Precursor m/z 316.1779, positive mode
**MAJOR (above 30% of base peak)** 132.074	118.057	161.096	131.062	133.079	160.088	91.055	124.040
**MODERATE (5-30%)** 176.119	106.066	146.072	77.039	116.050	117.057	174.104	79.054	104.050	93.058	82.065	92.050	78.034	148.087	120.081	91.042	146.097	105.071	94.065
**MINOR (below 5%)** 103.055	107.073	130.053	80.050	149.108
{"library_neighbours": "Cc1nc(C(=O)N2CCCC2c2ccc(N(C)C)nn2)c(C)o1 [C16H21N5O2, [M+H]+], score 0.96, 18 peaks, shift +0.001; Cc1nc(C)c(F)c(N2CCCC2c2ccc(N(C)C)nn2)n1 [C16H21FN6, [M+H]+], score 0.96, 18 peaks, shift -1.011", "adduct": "[M+H]+", "candidate_formulas": "C10H27Cl2N7 (+0.4 ppm), C16H21N5O2 (+3.5 ppm), C12H26FNO7 (+4.1 ppm); 23 CHNOPSFCl formulas within 10 ppm", "formula": "C16H21N5O2", "precursor_ion": "C16H22N5O2+", "groups": "amide; pyrrolidine", "smiles": "CCc1ocnc1C(=O)N1CCCC1c1ccc(N(C)C)nn1", "name": "6-[1-(5-ethyl-1,3-oxazole-4-carbonyl)pyrrolidin-2-yl]-N,N-dimethylpyridazin-3-amine", "instrument": "Bruker timsTOF Pro 2", "collision_energy": "60 eV"}
